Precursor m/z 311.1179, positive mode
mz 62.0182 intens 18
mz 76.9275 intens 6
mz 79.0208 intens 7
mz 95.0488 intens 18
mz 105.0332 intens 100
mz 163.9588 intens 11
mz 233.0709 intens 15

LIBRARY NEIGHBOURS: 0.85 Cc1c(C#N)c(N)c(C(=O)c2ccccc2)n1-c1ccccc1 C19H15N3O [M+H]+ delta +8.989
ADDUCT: [M+H]+
NEUTRAL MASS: 310.1106
FORMULA: C21H14N2O
NEUTRAL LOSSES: C6H6 (benzene) to 233.0709
DIAGNOSTIC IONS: 105.0332 = benzoyl
NAME: 3-benzoyl-2-methylpyrrolo[2,1-a]isoquinoline-1-carbonitrile
SMILES: Cc1c(C#N)c2c3ccccc3ccn2c1C(=O)c1ccccc1
INSTRUMENT: Orbitrap ID-X
COLLISION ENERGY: NCE 45
